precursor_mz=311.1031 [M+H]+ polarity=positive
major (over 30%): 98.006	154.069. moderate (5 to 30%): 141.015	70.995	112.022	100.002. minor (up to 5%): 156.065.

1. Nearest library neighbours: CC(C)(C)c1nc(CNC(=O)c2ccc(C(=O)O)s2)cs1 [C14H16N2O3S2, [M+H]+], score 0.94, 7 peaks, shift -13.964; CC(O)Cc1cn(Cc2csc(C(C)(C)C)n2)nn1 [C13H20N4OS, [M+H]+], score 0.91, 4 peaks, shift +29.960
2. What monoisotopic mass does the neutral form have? 310.0951
3. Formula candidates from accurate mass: C10H14N8O2S (-0.7 ppm), C10H20ClN4O3P (-1.1 ppm), C15H16F2N2OS (+2.2 ppm), C8H19N6O3PS (-6.0 ppm); 58 CHNOPSFCl formulas within 10 ppm
4. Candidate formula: C15H16F2N2OS
5. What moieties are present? amide; benzene ring; thiazole; aryl fluoride
6. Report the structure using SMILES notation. CC(C)(C)c1nc(CNC(=O)c2c(F)cccc2F)cs1
7. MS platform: Bruker timsTOF Pro 2
8. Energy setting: 40 eV
9. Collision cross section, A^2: 167.2
